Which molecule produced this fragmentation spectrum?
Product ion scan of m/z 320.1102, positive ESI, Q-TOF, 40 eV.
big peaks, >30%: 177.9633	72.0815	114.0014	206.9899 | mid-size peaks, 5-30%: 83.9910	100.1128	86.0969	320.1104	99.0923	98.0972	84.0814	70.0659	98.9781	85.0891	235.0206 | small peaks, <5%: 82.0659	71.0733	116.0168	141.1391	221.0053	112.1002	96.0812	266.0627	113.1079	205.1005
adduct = [M+H]+
formula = C12H21N3O3S2
smiles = CCC1CN(C)CCCN1S(=O)(=O)c1cc(OC)ns1
